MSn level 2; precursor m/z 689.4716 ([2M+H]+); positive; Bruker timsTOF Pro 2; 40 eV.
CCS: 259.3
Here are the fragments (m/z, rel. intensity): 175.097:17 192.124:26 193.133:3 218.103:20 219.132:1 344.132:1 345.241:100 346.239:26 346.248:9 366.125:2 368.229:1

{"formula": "C18H28N6O", "groups": "urea, imidazole", "smiles": "Cn1ccnc1C(NC(=O)NC1(C)C(C)(C)C1(C)C)c1nccn1C", "name": "1-[bis(1-methyl-1H-imidazol-2-yl)methyl]-3-(1,2,2,3,3-pentamethylcyclopropyl)urea"}
